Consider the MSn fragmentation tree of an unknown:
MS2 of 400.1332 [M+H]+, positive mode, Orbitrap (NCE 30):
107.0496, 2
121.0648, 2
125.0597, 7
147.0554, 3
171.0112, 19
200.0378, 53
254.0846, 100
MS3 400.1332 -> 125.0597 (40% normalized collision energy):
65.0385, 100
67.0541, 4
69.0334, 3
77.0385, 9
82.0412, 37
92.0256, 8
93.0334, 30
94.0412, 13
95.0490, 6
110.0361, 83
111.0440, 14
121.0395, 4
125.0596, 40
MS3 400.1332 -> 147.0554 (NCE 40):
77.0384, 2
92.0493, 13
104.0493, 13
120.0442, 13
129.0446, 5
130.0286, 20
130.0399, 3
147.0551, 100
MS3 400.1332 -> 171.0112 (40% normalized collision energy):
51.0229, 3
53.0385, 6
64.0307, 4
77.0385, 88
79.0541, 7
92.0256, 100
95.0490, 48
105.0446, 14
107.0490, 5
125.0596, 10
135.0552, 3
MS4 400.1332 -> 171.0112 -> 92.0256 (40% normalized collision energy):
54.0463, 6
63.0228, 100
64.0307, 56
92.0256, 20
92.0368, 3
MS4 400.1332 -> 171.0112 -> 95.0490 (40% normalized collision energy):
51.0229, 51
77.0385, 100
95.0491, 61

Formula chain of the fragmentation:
C20H22N3O4S+ -(C12H15NO3S)-> C8H7N2O+
C20H22N3O4S+ -(C13H15N3O)-> C7H7O3S+ -(CH3O2S)-> C6H4O+
C20H22N3O4S+ -(C13H15N3O)-> C7H7O3S+ -(CO2S)-> C6H7O+
1. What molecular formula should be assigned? C20H21N3O4S
2. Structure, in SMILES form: c1(S(=O)(=O)N2CCCC(n3cnc4ccccc4c3=O)C2)cccc(OC)c1
